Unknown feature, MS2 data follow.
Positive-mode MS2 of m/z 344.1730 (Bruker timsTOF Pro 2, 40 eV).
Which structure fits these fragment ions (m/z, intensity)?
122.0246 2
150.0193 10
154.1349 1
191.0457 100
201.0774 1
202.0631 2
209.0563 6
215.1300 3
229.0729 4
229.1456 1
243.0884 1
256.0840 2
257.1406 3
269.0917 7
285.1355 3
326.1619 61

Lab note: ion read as [M+H]+, so M = 344.1730 - 1.0073 = 343.1657 Da.
My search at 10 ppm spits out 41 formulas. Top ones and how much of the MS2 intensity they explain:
C14H22FN5O4 +0.4 ppm, 99%
C12H24F3N5OS +1.0 ppm, 99%
C9H23ClFN9O2 +2.9 ppm, 96%
C17H21N5O3 +3.7 ppm, 100%
Going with C17H21N5O3 here - most fragments fit it, +3.7 ppm off, RDBE 10.
With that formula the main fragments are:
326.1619 C17H20N5O2+, loss of water (H2O)
191.0457 C9H7N2O3+, loss of C8H15N3
Our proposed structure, Cc1oc2ncn(C)c(=O)c2c1C(=O)Nc1cc(CC(C)(C)C)n[nH]1, matches the formula C17H21N5O3.
